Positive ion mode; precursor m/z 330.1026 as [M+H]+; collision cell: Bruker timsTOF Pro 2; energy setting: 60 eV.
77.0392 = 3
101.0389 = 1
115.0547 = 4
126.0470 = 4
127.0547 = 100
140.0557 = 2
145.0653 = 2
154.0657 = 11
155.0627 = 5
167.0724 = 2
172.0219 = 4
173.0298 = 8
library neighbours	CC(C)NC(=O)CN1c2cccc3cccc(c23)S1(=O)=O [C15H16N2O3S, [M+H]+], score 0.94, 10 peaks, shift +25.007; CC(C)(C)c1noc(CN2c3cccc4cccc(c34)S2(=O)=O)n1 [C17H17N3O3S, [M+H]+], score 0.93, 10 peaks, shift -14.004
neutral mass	329.0946
formula	C15H15N5O2S
smiles	CCCn1nnnc1CN1c2cccc3cccc(c23)S1(=O)=O
